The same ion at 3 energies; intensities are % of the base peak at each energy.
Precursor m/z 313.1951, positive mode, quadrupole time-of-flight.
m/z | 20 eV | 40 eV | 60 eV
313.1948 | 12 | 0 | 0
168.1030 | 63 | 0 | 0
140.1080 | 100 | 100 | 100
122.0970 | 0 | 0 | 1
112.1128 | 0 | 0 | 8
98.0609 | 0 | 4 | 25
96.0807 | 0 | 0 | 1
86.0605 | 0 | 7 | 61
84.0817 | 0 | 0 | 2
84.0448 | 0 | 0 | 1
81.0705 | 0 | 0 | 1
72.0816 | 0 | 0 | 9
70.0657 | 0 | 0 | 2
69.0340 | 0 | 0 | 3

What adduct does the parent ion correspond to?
[M+H]+
Peak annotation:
168.1030 C9H14NO2+; 140.1080 C8H14NO+; 98.0609 C5H8NO+; 86.0605 C4H8NO+
From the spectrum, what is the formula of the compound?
C16H28N2O2S
Structure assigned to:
3-methyl-N-[3-(methylsulfanyl)cyclohexyl]-2-(2-oxopyrrolidin-1-yl)butanamide
Proposed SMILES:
CSC1CCCC(NC(=O)C(C(C)C)N2CCCC2=O)C1
